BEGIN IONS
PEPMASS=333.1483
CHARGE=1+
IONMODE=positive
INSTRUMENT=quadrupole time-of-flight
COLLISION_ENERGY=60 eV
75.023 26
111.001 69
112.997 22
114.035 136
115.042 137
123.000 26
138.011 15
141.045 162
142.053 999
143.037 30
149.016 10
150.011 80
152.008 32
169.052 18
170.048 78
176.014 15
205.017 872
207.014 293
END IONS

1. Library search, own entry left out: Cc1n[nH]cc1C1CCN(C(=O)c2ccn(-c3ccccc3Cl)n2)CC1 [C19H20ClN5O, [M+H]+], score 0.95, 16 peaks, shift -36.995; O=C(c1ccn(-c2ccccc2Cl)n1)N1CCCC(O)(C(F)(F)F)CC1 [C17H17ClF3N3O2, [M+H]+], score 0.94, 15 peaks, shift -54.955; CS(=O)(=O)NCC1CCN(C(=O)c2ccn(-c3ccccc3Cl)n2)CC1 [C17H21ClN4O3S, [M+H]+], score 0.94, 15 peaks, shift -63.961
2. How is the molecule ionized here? [M+H]+
3. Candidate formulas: C17H21ClN4O (+1.9 ppm), C12H26F2N2O2S2 (+1.9 ppm), C14H24F4O2S (-6.9 ppm); 56 CHNOPSFCl formulas within 10 ppm
4. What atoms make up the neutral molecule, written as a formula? C17H21ClN4O
5. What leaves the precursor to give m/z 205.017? C7H16N2
6. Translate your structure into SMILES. CC(N)C1CCCN(C(=O)c2ccn(-c3cccc(Cl)c3)n2)C1
